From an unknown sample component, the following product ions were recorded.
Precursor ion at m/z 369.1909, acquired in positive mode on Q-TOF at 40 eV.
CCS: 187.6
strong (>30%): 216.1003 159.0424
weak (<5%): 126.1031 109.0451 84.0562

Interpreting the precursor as [M+H]+ gives M = 369.1909 - 1.0073, i.e. 368.1836 Da.
Mass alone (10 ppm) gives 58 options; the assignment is C18H23F3N4O, error +3.3 ppm, RDBE 8.
Peak-by-peak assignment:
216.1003 C11H13F3N+, loss of C7H11N3O
159.0424 C8H6F3+, loss of C10H18N4O
126.1031 C6H12N3+, loss of C12H12F3NO
84.0562 C3H6N3+, loss of C15H18F3NO
Our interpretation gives 2-[methyl({[4-(trifluoromethyl)phenyl]methyl})amino]-N-[1-(propan-2-yl)-1H-pyrazol-5-yl]propanamide (C18H23F3N4O): c1(C(F)(F)F)ccc(CN(C)C(C)C(=O)Nc2ccnn2C(C)C)cc1
Without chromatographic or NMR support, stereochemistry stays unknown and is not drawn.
